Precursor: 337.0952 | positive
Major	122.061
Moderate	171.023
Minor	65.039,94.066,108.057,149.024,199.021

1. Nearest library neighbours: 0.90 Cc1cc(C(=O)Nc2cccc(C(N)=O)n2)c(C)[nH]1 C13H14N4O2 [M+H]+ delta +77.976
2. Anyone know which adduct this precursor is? [M+H]+
3. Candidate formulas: C16H17ClN2O4 (+0.7 ppm), C13H18ClFN2O5 (-2.7 ppm), C12H21ClF3O3P (+3.1 ppm), C14H16N4O4S (-3.9 ppm), C15H17F4O2P (-6.9 ppm); 93 CHNOPSFCl formulas within 10 ppm
4. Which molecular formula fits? C16H17ClN2O4
5. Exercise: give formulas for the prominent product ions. 149.024 C8H5O3+, 122.061 C7H8NO+, 94.066 C6H8N+
6. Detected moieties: carboxylic acid, amide, methoxy, benzene ring, aryl chloride
7. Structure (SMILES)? Clc1cc(C(NC(=O)c2ccc(C)n2C)C(=O)O)ccc1OC
8. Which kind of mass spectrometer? Bruker timsTOF Pro 2
9. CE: 40 eV
10. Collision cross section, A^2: 253.5
